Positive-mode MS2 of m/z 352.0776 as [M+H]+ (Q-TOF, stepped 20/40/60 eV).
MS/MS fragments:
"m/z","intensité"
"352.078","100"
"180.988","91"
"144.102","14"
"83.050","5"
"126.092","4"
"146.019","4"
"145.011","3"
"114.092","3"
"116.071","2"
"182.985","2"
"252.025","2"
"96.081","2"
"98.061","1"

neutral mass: 351.0696
precursor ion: C17H19ClNO3S+
fragments: 180.988 C9H6ClS+; 146.019 C9H6S+; 144.102 C7H14NO2+; 126.092 C7H12NO+; 83.050 C5H7O+
formula: C17H18ClNO3S
rdbe: 9
groups: amide; benzene ring; morpholine; thiophene; aryl chloride
smiles: O=C(Cc1csc2ccc(Cl)cc12)N1CCOCC12CCOC2
